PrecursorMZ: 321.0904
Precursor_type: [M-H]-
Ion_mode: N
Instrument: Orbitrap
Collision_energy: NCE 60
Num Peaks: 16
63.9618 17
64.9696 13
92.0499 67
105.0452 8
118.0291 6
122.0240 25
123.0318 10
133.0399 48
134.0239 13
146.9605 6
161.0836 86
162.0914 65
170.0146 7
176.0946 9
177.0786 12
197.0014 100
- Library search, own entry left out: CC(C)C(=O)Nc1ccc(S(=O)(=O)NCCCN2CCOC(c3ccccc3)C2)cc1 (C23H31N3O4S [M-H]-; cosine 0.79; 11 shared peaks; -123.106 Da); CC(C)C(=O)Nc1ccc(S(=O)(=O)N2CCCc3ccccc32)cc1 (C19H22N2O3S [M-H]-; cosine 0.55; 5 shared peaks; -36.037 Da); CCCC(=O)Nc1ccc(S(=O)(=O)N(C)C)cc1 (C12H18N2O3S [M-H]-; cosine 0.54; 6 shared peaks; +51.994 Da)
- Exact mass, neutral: 322.0987
- So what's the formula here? C15H18N2O4S
- What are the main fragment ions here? 197.0014 C7H5N2O3S-, 162.0914 C10H12NO-, 161.0836 C10H11NO-, 92.0499 C6H6N-, 63.9618 O2S-
- Proposed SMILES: CCCC(=O)Nc1ccc(S(=O)(=O)NCc2ccco2)cc1
